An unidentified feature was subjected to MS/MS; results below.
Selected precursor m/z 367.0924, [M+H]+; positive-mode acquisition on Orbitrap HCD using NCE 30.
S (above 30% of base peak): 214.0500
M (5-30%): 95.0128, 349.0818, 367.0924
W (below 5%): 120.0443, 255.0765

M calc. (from [M+H]+): 367.0924 - 1.0073 = 366.0851 Da
Only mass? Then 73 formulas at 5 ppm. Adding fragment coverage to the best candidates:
C19H14N2O6 -0.2 ppm, 100%
C17H16F2N2O3S +0.4 ppm, 100%
C11H18N4O8S +1.6 ppm, 100%
C12H14N8O4S -2.0 ppm, 100%
C14H15ClN6O4 +2.2 ppm, 100%
Coverage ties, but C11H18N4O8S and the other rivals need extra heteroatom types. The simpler C19H14N2O6 is right (-0.2 ppm; RDBE 14).
Fragment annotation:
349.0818 C19H13N2O5+, loss of water (H2O)
255.0765 C14H11N2O3+, loss of C5H4O3
214.0500 C12H8NO3+, loss of C7H7NO3
95.0128 C5H3O2+, loss of C14H12N2O4
Each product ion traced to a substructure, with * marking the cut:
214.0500 *C(=O)c1cccc(NC(=O)c2ccco2)c1
95.0128 *C(=O)c1ccco1
With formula C19H14N2O6, the structure that explains the spectrum is O=C(Nc1ccc(O)c(C(=O)O)c1)c1cccc(NC(=O)c2ccco2)c1.
Molecule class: Benzenoids > Benzene and substituted derivatives > Anilides
